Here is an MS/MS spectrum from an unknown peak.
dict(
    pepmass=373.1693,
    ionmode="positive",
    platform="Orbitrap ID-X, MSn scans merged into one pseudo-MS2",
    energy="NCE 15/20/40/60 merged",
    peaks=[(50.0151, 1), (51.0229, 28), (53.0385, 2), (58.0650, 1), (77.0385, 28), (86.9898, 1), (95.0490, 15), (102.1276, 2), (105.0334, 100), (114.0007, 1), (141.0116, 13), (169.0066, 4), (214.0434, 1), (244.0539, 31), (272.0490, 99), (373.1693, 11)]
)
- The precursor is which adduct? [M+H]+
- Empirical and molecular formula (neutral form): C19H24N4O2S
- Structural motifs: amide, thioether, benzene ring
- Top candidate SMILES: CC(C)N(C(=O)CSc1ccc(NC(=O)c2ccccc2)nn1)C(C)C
